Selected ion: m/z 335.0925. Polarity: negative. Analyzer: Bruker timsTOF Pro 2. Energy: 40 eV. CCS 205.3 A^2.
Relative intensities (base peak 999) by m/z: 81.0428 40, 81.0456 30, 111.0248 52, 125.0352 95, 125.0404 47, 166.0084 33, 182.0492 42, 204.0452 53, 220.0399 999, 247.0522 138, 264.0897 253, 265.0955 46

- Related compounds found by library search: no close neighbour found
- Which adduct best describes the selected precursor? [M-H]-
- Assigned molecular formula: C15H17ClN4O3
- Write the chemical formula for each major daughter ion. 166.0084 C8H5ClNO-, 125.0352 C5H5N2O2-, 81.0456 C4H5N2-
- Top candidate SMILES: CN(C)Cc1ccc(NC(=O)c2cc(C(=O)O)nn2C)cc1Cl
